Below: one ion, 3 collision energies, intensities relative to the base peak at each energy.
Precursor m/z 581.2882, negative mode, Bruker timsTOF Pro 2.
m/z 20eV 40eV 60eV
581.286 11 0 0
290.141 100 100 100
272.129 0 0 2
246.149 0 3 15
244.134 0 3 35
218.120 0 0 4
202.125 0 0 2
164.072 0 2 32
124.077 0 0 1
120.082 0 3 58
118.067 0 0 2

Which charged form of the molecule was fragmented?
[2M-H]-
Which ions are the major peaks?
290.141 C16H20NO4-; 246.149 C15H20NO2-; 244.134 C15H18NO2-; 164.072 C9H10NO2-; 120.082 C8H10N-
What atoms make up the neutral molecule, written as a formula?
C16H21NO4
In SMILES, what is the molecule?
CC1CC(C(=O)Nc2cccc(CCC(=O)O)c2)CCO1
